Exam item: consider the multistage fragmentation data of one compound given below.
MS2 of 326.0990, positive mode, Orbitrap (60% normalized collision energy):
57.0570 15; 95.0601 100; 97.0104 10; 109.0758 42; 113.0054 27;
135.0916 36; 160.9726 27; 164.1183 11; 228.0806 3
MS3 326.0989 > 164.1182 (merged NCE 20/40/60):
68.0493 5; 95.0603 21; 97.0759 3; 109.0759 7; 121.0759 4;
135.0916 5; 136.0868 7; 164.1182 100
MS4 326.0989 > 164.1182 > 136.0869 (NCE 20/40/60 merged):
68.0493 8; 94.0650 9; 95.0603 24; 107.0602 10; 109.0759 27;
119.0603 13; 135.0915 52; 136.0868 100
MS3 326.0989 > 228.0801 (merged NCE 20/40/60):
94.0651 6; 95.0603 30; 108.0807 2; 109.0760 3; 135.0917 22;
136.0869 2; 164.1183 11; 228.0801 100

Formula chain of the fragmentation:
C14H20N3O2S2+ -(C5H6O2S2)-> C9H14N3+ -(C2H4)-> C7H10N3+
C14H20N3O2S2+ -(C5H6S)-> C9H14N3O2S+
adduct	[M+H]+
formula	C14H19N3O2S2
smiles	Cc1ccc(S(=O)(=O)N2CCCC(c3ccn(C)n3)C2)s1
